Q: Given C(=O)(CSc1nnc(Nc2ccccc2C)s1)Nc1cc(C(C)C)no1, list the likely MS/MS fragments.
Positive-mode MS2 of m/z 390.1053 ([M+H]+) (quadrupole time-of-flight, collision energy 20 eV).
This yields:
127.087=116 C6H11N2O+
188.082=35
264.027=1000 C11H10N3OS2+
266.023=98
281.052=21 C11H13N4OS2+
390.104=54 C17H20N5O2S2+
